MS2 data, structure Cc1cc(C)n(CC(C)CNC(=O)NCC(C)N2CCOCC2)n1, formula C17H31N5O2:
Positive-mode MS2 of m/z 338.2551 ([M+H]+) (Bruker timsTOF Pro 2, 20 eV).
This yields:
{171.1136, 100} C8H15N2O2+ | {194.1296, 95} C10H16N3O+ | {338.2558, 91} C17H32N5O2+ | {168.1505, 88} C9H18N3+ | {145.1341, 28} C7H17N2O+ | {151.1238, 16} C9H15N2+ | {251.1874, 16} C13H23N4O+ | {128.1080, 4} C7H14NO+
Collision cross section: 182.8
